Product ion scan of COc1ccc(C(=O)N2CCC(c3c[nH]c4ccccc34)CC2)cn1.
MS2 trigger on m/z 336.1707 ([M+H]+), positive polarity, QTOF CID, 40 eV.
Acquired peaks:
95.013 8%
108.045 9% "C6H6NO+"
136.040 100% "C7H6NO2+"
138.056 7% "C7H8NO2+"
